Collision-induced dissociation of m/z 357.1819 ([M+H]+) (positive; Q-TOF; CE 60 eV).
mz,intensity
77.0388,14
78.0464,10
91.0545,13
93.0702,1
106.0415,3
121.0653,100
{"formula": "C20H24N2O4", "groups": "amide, methoxy, tertiary amine, benzene ring", "smiles": "COc1ccc(CN(C)CC(=O)Nc2ccc3c(c2)OCCCO3)cc1", "name": "N-(3,4-dihydro-2H-1,5-benzodioxepin-7-yl)-2-{[(4-methoxyphenyl)methyl](methyl)amino}acetamide"}
